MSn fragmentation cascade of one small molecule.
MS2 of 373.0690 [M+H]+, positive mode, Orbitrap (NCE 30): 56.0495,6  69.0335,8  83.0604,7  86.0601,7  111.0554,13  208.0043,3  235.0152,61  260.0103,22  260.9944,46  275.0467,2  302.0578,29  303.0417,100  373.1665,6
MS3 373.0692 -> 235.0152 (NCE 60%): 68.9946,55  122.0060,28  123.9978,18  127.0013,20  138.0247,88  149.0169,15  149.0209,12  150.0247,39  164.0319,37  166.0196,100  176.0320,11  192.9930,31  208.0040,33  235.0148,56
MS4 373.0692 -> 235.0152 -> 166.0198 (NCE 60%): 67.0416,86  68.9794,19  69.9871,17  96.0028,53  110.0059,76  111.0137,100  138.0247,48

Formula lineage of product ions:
C13H12F3N6O2S+ -(C5H6N4O)-> C8H6F3N2OS+ -(CF3)-> C7H6N2OS+
Q: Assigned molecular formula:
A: C13H11F3N6O2S
Q: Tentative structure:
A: O=C(CCCn1cnnn1)Nc1nc2ccc(OC(F)(F)F)cc2s1
